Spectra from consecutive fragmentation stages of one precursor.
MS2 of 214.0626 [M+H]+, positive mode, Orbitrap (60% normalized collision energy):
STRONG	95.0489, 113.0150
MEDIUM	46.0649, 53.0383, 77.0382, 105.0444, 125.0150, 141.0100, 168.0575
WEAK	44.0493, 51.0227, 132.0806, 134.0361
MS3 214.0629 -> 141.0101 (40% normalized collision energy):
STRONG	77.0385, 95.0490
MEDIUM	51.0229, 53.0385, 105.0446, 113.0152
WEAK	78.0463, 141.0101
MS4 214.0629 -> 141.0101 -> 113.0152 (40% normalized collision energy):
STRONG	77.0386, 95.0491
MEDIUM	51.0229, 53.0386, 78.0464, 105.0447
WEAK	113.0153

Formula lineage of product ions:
C10H13ClNO2+ -(C3H7NO)-> C7H6ClO+ -(CO)-> C6H6Cl+
- Empirical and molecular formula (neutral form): C10H12ClNO2
- Canonical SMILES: C(C(=O)O)(c1ccccc1Cl)N(C)C
